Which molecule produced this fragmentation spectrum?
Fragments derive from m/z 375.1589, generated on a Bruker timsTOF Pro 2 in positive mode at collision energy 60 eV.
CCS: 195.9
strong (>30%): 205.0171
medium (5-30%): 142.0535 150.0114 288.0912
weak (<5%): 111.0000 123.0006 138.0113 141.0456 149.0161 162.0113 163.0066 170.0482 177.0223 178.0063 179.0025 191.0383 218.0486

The [M+H]+ assignment implies a neutral mass of 375.1589 - 1.0073 = 374.1516 Da.
Of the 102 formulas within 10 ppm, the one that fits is C19H23ClN4O2 (+1.8 ppm, RDBE 10).
My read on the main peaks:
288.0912 C15H15ClN3O+, loss of morpholine (C4H9NO)
205.0171 C10H6ClN2O+, loss of C9H18N2O
177.0223 C9H6ClN2+, loss of C10H18N2O2
Give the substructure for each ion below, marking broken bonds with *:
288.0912 *CC1CCCN1C(=O)c1cnn(-c2cccc(Cl)c2)c1
205.0171 *C(=O)c1cnn(-c2cccc(Cl)c2)c1
177.0223 *c1cnn(-c2cccc(Cl)c2)c1
Note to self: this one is C1CCN(C(=O)c2cnn(-c3cccc(Cl)c3)c2)C1CN1CCOCC1, C19H23ClN4O2.
